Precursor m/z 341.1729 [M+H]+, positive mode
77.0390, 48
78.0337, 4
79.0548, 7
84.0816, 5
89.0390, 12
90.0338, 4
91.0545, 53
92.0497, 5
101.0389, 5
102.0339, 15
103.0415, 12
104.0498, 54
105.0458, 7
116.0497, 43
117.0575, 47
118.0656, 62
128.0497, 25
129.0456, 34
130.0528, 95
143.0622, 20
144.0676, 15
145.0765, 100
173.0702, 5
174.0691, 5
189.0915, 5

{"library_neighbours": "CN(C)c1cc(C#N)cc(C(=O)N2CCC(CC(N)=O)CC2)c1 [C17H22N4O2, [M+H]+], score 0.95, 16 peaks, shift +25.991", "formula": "C17H20N6O2", "precursor_ion": "C17H21N6O2+", "smiles": "CN(C)c1cc(C#N)cc(C(=O)N2CCCCC2c2nc(=O)[nH][nH]2)c1", "instrument": "Bruker timsTOF Pro 2", "collision_energy": "60 eV", "ccs": "187.7"}
